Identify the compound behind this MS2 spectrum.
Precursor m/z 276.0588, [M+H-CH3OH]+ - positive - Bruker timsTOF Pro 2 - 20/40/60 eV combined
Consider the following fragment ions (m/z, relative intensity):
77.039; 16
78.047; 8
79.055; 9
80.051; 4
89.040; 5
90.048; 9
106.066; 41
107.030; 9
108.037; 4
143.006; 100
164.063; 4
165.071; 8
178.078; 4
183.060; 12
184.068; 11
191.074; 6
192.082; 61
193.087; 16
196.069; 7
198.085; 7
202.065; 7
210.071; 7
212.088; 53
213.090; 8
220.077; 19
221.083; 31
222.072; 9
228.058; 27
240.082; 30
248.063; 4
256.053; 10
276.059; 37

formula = C16H15ClFNO2
smiles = COCc1cccc(NC(=O)Cc2c(F)cccc2Cl)c1
